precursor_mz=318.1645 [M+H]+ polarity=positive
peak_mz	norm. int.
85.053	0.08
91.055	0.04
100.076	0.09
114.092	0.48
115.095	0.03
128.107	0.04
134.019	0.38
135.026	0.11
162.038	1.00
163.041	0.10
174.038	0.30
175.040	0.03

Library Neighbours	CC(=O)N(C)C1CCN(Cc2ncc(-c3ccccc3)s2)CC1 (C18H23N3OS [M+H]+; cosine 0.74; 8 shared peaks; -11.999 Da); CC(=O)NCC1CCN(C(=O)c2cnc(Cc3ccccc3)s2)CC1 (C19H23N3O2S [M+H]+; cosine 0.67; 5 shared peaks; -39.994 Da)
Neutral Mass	317.1562
Formula	C17H23N3OS
Diagnostic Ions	100.076 = methylene-morpholinium
Groups	secondary amine; tertiary amine; benzene ring; morpholine; thiazole
Smiles	c1cccc(-c2csc(CNCC3CN(CC)CCO3)n2)c1
Instrument	Bruker timsTOF Pro 2
Collision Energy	40 eV
Ccs	168.3
